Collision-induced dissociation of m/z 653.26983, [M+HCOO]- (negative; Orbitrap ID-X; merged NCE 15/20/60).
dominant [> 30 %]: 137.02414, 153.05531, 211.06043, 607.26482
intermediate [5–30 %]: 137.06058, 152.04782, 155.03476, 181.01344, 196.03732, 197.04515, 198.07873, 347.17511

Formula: C33H40N2O9
Smiles: O(C)C1C(OC(=O)c2cc(OC)c(OC)c(OC)c2)CC2CN3CCc4c([nH]c5cc(OC)ccc45)C3CC2C1C(=O)OC
Name: reserpine
